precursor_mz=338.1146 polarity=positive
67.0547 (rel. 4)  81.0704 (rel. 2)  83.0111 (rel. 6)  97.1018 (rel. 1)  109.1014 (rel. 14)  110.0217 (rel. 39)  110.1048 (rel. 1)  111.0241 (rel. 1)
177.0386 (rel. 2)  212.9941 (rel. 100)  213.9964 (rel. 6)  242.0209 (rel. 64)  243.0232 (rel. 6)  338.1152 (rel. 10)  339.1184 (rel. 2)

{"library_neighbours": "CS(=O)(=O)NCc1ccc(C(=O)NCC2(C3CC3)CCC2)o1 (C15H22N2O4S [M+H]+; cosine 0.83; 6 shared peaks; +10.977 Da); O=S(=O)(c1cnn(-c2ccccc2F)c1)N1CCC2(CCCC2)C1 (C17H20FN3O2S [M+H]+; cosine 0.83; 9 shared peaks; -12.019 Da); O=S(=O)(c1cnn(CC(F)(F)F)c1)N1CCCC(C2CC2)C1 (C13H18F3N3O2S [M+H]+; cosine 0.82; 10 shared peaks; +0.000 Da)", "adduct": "[M+H]+", "candidate_formulas": "C13H18F3N3O2S (+0.4 ppm), C10H19F4N3O3S (-3.0 ppm), C16H17F2N3OS (+3.8 ppm), C10H20ClN7O2S (-4.3 ppm), C15H16F5NO2 (-8.3 ppm); 68 CHNOPSFCl formulas within 10 ppm", "formula": "C13H18F3N3O2S", "smiles": "C1CCCC=C1CCNS(=O)(=O)c1cnn(CC(F)(F)F)c1", "instrument": "Bruker timsTOF Pro 2", "collision_energy": "20/40/60 eV combined", "ccs": "168.1"}
